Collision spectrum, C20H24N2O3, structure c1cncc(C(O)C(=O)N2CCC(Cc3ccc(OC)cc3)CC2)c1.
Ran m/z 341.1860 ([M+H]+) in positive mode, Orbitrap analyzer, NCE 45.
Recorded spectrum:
{"mz": [80.049,92.049,98.096,108.044,109.052,110.060,121.065,126.091,147.080,204.139,206.154,234.149,295.181], "intensity": [4,4,6,100,7,3,7,2,2,3,10,9,5], "label": ["C5H6N+","C6H6N+","C6H12N+","C6H6NO+","C6H7NO+","C6H8NO+","C8H9O+","C7H12NO+","C10H11O+","C13H18NO+","C13H20NO+","C14H20NO2+","C19H23N2O+"]}
